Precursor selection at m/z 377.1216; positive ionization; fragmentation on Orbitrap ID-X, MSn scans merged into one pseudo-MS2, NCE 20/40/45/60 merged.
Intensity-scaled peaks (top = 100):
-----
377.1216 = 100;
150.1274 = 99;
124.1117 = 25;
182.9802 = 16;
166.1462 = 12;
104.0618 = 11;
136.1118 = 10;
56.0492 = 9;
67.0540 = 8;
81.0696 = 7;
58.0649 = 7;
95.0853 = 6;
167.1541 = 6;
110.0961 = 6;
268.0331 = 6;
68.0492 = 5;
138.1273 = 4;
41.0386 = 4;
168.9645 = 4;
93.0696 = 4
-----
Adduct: [M+H]+
Precursor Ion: C19H26BrN2O+
Fragments: 182.9802 C8H8Br+, 150.1274 C10H16N+, 124.1117 C8H14N+
Formula: C19H25BrN2O
Rdbe: 8
Smiles: O=C(CCc1ccccc1Br)N1CC(N2CC3CCCC3C2)C1
